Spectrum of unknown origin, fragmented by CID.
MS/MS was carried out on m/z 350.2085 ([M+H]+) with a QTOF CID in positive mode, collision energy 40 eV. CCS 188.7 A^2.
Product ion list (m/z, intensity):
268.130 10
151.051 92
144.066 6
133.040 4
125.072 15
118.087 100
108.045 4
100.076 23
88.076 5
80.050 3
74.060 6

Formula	C18H27N3O4
Groups	alcohol, urea, pyridine, morpholine
Smiles	C(NC(=O)N1CCOC(CO)C1)c1ccnc(OC2CCCCC2)c1
